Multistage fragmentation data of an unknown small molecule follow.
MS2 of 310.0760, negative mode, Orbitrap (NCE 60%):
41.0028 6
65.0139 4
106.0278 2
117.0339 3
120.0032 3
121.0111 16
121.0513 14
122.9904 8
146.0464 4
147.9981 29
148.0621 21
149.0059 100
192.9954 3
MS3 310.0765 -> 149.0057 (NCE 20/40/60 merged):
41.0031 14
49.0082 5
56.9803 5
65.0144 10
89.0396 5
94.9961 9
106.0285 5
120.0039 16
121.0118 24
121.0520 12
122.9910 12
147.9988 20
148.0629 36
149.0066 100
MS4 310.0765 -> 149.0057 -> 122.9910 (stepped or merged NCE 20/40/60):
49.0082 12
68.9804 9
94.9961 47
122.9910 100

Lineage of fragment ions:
C15H12N5OS- -(C7H7N5)-> C8H5OS- -(C2H2)-> C6H3OS-
adduct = [M-H]-
formula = C15H13N5OS
smiles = c1occc1-c1csc(CNc2ncnc3c2cnn3C)c1
